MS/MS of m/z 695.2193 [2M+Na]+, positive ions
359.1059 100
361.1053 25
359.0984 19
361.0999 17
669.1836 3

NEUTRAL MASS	336.1153
FORMULA	C16H18ClFN4O
RDBE	9
INSTRUMENT	Bruker timsTOF Pro 2
COLLISION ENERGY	20 eV
CCS	233.3
